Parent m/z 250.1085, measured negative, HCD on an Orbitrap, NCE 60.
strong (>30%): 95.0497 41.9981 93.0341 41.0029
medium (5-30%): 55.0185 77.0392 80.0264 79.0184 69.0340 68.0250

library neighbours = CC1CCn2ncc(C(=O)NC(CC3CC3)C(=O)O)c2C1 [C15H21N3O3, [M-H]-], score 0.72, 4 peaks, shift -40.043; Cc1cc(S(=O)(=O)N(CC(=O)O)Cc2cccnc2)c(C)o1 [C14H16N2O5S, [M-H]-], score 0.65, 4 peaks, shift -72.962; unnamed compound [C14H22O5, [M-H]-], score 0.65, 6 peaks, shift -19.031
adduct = [M-H]-
formula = C13H17NO4
smiles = Cc1cc(C)c(C(=O)N2CCC(C)(C(=O)O)C2)o1
